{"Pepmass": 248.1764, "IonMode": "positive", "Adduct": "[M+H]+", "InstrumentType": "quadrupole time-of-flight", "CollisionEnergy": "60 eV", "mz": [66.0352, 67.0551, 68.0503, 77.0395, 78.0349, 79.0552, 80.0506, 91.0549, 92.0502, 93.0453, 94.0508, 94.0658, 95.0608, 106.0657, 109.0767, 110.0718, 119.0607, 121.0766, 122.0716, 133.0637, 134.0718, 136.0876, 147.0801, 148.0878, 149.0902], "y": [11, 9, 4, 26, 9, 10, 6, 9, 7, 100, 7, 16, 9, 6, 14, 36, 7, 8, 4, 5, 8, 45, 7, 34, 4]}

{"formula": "C14H21N3O", "smiles": "Cc1ccnc(NC2CCOC3(CCCC3)C2)n1"}
